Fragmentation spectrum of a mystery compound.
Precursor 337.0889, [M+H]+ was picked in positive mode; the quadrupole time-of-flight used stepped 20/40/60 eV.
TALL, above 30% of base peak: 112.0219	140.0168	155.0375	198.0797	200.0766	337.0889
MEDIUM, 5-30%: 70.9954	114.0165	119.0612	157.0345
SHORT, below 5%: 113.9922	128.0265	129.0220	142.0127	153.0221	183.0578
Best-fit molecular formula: C15H17ClN4OS. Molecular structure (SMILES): c1(Cl)cccnc1N1CCN(C(=O)Cc2csc(C)n2)CC1. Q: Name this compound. 1-[4-(3-chloropyridin-2-yl)piperazin-1-yl]-2-(2-methyl-1,3-thiazol-4-yl)ethan-1-one.
